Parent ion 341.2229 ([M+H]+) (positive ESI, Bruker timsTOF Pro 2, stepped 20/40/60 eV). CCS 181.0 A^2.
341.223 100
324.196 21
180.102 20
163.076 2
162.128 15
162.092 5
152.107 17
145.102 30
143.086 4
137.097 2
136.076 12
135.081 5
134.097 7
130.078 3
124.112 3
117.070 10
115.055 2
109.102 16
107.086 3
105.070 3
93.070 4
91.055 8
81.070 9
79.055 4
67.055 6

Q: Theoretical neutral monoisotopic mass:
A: 340.2151
Q: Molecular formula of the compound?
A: C21H28N2O2
Q: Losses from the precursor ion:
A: H3N (ammonia) to 324.196
Q: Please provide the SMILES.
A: C(=O)(NCC1CCc2ccccc2C1)C1CC(=O)NC2CCCCC21
